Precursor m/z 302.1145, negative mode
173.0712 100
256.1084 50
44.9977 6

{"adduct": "[M+HCOO]-", "formula": "C14H15N3O2", "groups": "urea, benzene ring, pyridine", "smiles": "Cn1c(=O)ccc2ccc(NC(=O)NC3CC3)cc21", "instrument": "Orbitrap ID-X", "collision_energy": "NCE 20"}
